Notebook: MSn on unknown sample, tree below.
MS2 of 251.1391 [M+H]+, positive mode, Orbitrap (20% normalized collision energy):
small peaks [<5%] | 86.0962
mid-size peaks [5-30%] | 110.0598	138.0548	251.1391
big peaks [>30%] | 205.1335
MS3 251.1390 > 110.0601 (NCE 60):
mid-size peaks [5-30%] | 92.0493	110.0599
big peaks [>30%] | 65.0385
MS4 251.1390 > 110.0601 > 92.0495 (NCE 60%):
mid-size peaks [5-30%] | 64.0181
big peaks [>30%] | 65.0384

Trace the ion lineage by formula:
C13H19N2O3+ -(C7H11NO2)-> C6H8NO+ -(H2O)-> C6H6N+
Formula	C13H18N2O3
Smiles	Cc1cccnc1C(=O)NC(CC(C)C)C(=O)O
